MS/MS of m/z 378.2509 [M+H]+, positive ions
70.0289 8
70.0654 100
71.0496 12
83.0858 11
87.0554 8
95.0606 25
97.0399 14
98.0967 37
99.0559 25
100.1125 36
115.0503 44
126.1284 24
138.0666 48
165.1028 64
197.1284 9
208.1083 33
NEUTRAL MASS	377.2427
CANDIDATE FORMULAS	C18H36ClN3O3 (-2.4 ppm), C19H31N5O3 (+2.5 ppm), C19H36FNO3S (+9.6 ppm); 20 CHNOPSFCl formulas within 10 ppm
FORMULA	C19H31N5O3
FRAGMENTS	208.1083 C10H14N3O2+, 165.1028 C9H13N2O+, 138.0666 C6H8N3O+, 115.0503 C4H7N2O2+, 100.1125 C6H14N+, 99.0559 C4H7N2O+, 98.0967 C6H12N+, 70.0654 C4H8N+
SMILES	C1CCCN(C(=O)C(C)NC(=O)N2CCCC2c2noc(C(C)C)n2)C1C
INSTRUMENT	Bruker timsTOF Pro 2
COLLISION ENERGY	60 eV
CCS	195.4
